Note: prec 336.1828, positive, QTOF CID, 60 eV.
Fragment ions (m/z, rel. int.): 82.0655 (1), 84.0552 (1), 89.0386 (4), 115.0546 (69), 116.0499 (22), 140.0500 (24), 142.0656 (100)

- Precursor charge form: [M+H]+
- Identify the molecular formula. C19H21N5O
- Can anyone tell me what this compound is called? 4-methyl-2-[4-(4-methyl-4H-1,2,4-triazol-3-yl)piperidine-1-carbonyl]quinoline
- Inferred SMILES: C(=O)(c1cc(C)c2ccccc2n1)N1CCC(c2nncn2C)CC1
